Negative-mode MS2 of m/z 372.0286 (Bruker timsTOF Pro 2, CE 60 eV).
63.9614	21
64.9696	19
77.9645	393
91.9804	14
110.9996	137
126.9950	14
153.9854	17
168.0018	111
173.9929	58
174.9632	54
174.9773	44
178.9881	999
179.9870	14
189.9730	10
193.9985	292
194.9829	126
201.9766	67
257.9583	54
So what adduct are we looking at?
[M-H]-
So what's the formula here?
C13H15ClF3NO4S
Assigned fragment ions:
178.9881 C7H3ClF3-; 174.9632 C6H4ClO2S-; 110.9996 C6H4Cl-; 77.9645 NO2S-
Structure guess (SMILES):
CC1OCCC1(O)CNS(=O)(=O)c1ccc(Cl)cc1C(F)(F)F
Common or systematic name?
4-chloro-N-[(3-hydroxy-2-methyloxolan-3-yl)methyl]-2-(trifluoromethyl)benzene-1-sulfonamide
